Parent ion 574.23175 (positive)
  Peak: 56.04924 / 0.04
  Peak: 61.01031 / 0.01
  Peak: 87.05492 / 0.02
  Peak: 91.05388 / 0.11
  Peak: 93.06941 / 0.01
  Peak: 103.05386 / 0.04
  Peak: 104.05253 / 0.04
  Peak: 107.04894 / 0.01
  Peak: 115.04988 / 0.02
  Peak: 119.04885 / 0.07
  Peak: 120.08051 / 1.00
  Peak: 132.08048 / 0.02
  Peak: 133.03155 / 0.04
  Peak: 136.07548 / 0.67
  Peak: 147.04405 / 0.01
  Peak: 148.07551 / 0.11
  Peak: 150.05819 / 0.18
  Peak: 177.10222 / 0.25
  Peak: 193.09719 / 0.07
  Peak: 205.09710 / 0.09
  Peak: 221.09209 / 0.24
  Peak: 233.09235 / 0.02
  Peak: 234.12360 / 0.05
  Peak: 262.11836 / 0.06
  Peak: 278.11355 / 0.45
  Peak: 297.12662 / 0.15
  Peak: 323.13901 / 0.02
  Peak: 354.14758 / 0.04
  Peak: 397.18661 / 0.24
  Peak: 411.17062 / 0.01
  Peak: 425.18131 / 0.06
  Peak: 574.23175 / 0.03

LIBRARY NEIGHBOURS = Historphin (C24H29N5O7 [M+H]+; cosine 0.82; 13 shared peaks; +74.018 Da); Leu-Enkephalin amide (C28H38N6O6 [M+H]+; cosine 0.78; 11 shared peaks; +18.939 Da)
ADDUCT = [M+H]+
FORMULA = C27H35N5O7S
DIAGNOSTIC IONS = 136.07548 = tyrosine immonium; 120.08051 = phenylalanine immonium; 91.05388 = benzyl/tropylium
CLASS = Organic acids and derivatives > Carboxylic acids and derivatives > Amino acids, peptides, and analogues
NP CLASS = Amino acids and Peptides / Small peptides
SMILES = CSCCC(NC(=O)C(Cc1ccccc1)NC(=O)CNC(=O)CNC(=O)C(N)Cc1ccc(O)cc1)C(=O)O
NAME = MET-enkephalin
REPORTED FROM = Mytilus edulis
INSTRUMENT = Orbitrap ID-X
COLLISION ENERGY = merged NCE 20/30/60
